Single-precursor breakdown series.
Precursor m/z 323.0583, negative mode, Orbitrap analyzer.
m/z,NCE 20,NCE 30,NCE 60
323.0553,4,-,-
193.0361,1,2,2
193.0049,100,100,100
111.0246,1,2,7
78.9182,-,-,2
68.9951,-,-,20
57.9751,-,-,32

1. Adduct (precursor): [M-H]-
2. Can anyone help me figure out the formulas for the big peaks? 193.0049 C6H4F3N2S-; 68.9951 CF3-
3. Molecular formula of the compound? C14H11F3N4S
4. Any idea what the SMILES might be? Cc1cc(C(F)(F)F)nc(SCc2nc3ccccc3[nH]2)n1
